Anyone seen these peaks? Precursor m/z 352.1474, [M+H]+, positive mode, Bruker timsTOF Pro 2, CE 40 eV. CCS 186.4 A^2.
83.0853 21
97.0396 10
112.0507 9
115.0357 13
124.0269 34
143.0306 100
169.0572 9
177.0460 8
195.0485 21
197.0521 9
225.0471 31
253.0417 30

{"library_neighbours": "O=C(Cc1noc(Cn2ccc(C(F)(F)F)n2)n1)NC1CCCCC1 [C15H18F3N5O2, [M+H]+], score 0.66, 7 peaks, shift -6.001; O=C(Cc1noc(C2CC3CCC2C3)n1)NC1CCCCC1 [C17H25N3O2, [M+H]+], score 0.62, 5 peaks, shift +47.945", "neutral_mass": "351.1394", "candidate_formulas": "C17H19F2N3O3 (+1.9 ppm), C13H26N3O4PS (+5.6 ppm), C12H19F6N3O2 (+5.6 ppm), C13H15F2N9O (+9.6 ppm); 65 CHNOPSFCl formulas within 10 ppm", "formula": "C17H19F2N3O3", "fragments": "253.0417 C11H7F2N2O3+, 225.0471 C10H7F2N2O2+, 143.0306 C7H5F2O+, 124.0269 C5H4N2O2+, 83.0853 C6H11+", "smiles": "O=C(Cc1noc(COc2cc(F)cc(F)c2)n1)NC1CCCCC1"}
